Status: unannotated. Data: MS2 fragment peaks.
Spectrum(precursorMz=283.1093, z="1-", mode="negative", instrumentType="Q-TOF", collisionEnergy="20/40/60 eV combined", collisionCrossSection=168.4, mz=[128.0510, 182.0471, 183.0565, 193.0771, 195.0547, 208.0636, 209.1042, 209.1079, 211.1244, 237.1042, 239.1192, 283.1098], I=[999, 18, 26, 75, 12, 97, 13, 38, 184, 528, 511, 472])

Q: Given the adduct [M-H]-, what is the neutral mass? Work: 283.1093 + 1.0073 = 284.1166 Da.
Considering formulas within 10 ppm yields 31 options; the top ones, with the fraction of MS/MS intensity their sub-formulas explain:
C7H18FN6O3P +1.3 ppm, 95%
C16H16N2O3 +1.7 ppm, 98%
C13H17FN2O4 -2.3 ppm, 92%
C8H20N4O5S +4.0 ppm, 99%
C10H17N6O2P +5.3 ppm, 92%
Candidate C16H16N2O3 preferred (+1.7 ppm, RDBE 10); candidates such as C8H20N4O5S achieve the same coverage only with more heteroatom kinds.
What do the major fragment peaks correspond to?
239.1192 C15H15N2O-, loss of carbon dioxide (CO2)
237.1042 C15H13N2O-, loss of formic acid (or H2O + CO) (CH2O2)
211.1244 C14H15N2-, loss of C2O3
208.0636 C13H8N2O-, loss of C3H7O2
128.0510 C9H6N-, loss of C7H9NO3
Cleaved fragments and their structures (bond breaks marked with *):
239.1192 *C1CCCCN1C(=O)c1cccc2ccncc12
237.1042 *C1CCCCN1C(=O)c1cccc2ccncc12
128.0510 *c1cccc2ccncc12
The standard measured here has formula C16H16N2O3 and structure O=C(O)C1CCCCN1C(=O)c1cccc2ccncc12.
